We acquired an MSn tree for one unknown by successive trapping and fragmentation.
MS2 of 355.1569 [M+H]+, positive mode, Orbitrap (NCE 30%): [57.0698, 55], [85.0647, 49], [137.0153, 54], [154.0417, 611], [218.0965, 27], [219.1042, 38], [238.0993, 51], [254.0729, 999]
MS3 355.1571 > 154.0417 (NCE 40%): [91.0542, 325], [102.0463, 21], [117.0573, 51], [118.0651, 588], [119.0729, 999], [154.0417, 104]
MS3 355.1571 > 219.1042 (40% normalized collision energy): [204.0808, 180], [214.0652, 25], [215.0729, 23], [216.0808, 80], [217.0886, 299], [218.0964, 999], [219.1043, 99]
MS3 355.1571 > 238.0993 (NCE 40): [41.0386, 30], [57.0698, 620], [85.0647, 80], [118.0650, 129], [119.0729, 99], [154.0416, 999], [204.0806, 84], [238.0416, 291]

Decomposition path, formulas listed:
C21H24ClN2O+ -(C13H15NO)-> C8H9ClN+
C21H24ClN2O+ -(C5H11ClNO)-> C16H13N+
C21H24ClN2O+ -(C8H7N)-> C13H17ClNO+
From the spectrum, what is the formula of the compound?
C21H23ClN2O
Class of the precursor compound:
Indoles and derivatives / Indoles
Please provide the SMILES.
CC(C)CC(=O)NCC(c1ccccc1Cl)c1c[nH]c2ccccc12
Common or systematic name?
N-[2-(2-chlorophenyl)-2-(1H-indol-3-yl)ethyl]-3-methylbutanamide
